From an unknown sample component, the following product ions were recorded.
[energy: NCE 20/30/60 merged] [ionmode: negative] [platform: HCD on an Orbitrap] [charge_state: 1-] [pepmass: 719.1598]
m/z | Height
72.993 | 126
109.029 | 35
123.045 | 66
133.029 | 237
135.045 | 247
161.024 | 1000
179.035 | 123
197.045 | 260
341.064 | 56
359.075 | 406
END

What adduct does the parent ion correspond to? [M-H]-
Which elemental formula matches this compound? C36H32O16
What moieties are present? carboxylic acid, ester, phenol, benzene ring
What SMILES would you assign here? O=C(O)C(Cc1ccc(O)c(O)c1)OC(=O)C1C(C(=O)OC(Cc2ccc(O)c(O)c2)C(=O)O)C(c2ccc(O)c(O)c2)C1c1ccc(O)c(O)c1
Structure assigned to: Sagerinic acid
Isolated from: Salvia officinalis
